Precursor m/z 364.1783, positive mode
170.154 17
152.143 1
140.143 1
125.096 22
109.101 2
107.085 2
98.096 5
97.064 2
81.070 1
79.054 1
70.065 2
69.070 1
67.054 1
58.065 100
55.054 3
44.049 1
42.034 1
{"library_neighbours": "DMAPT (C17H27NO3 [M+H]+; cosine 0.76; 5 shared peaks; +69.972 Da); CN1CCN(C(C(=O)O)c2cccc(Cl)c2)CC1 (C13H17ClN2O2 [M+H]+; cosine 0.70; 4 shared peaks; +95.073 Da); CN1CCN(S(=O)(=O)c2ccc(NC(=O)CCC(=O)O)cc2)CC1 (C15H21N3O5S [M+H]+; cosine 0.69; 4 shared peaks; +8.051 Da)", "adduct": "[M+H]+", "candidate_formulas": "C19H26ClN3O2 (-0.9 ppm), C15H24F3N5S (+1.6 ppm), C15H27FN3O4P (-3.6 ppm), C11H23FN9O2P (+3.8 ppm); 25 CHNOPSFCl formulas within 5 ppm", "formula": "C19H26ClN3O2", "fragments": "170.154 C10H20NO+, 125.096 C8H13O+, 58.065 C3H8N+", "name": "(1-{2-[3-(3-chlorophenyl)-1,2,4-oxadiazol-5-yl]ethyl}-3-(propan-2-yl)piperidin-3-yl)methanol", "smiles": "N1(CCc2nc(-c3cccc(Cl)c3)no2)CCCC(CO)(C(C)C)C1", "instrument": "Orbitrap ID-X", "collision_energy": "60% (normalized)"}
